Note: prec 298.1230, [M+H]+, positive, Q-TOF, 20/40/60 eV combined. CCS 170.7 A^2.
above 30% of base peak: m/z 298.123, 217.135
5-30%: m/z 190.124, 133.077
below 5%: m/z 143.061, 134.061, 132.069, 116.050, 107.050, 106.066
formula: C13H19N3O3S
name: 2,2-dimethyl-N-(1-sulfamoyl-2,3-dihydro-1H-indol-6-yl)propanamide
smiles: CC(C)(C)C(=O)Nc1ccc2c(c1)N(S(N)(=O)=O)CC2
